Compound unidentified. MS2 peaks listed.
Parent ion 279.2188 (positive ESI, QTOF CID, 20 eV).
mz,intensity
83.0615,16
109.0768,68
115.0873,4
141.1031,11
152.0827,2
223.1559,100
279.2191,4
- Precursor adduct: [M+H]+
- Suggest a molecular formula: C15H26N4O
- Resolved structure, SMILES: C=CC(C)NC(=O)NC(C)c1cn(C(C)(C)C)nc1C
- Known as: 3-(but-3-en-2-yl)-1-[1-(1-tert-butyl-3-methyl-1H-pyrazol-4-yl)ethyl]urea
